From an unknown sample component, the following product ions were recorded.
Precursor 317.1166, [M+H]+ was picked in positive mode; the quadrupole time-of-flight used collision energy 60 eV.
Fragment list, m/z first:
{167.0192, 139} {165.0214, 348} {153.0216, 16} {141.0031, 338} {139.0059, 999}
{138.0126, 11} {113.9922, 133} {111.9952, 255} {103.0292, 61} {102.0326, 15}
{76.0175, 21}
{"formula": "C16H17ClN4O", "groups": "alcohol; tertiary amine; pyridine; imidazole; aryl chloride", "smiles": "OCCN(Cc1cccnc1)Cc1cn2cc(Cl)ccc2n1"}
